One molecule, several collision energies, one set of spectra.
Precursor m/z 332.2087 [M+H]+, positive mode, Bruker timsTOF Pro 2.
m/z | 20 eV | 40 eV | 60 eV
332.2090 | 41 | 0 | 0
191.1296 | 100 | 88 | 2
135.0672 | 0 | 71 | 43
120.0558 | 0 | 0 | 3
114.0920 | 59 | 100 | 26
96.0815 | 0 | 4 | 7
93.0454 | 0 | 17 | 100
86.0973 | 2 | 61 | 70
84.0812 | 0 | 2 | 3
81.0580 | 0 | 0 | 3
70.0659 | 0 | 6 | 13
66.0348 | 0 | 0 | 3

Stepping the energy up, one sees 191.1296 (C10H15N4+) lose its lead to 93.0454 (C5H5N2+).
{"formula": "C17H25N5O2", "smiles": "CC1CN(C)CC(c2nc(-c3ccc(NC(C)(C)C)cn3)no2)O1"}
